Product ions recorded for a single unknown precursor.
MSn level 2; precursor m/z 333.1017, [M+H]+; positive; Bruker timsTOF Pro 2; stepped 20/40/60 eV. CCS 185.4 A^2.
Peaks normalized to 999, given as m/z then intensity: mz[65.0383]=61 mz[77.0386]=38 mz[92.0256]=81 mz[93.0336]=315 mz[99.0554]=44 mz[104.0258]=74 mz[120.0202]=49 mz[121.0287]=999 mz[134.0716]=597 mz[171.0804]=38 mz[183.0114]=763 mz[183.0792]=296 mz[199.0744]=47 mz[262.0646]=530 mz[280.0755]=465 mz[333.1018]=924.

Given [M+H]+, one obtains M = 333.1017 - 1.0073 = 332.0944 Da.
Accurate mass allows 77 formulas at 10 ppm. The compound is C15H16N4O3S (+0.3 ppm, 10 rings plus double bonds).
Main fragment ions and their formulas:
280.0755 C12H14N3O3S+, loss of C3H3N
262.0646 C12H12N3O2S+, loss of C3H5NO
183.0114 C8H7O3S+, loss of C7H10N4
134.0716 C7H8N3+, loss of C8H9NO3S
120.0202 C5H2N3O+, loss of C10H15NO2S
104.0258 C5H2N3+, loss of C10H15NO3S
92.0256 C4H2N3+, loss of C11H15NO3S
For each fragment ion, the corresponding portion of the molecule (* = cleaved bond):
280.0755 *n1nc(C)cc1NC(=O)c1ccc(S(C)(=O)=O)cc1
183.0114 *C(=O)c1ccc(S(C)(=O)=O)cc1
134.0716 *c1cc(C)nn1CCC#N
120.0202 *C(=O)Nc1cc(C)nn1*
Our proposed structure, Cc1cc(NC(=O)c2ccc(S(C)(=O)=O)cc2)n(CCC#N)n1, matches the formula C15H16N4O3S.
